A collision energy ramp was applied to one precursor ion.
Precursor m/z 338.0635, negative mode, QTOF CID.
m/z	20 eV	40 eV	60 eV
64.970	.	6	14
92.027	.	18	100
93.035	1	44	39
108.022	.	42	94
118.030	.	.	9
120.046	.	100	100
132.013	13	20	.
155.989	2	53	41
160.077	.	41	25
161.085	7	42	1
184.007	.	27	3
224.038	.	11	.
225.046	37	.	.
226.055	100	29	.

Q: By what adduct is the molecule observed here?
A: [M-H]-
Q: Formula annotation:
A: C14H17N3O3S2
Q: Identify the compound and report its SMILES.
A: c1(C)nnc(COc2ccc(S(=O)(=O)NCC3CC3)cc2)s1
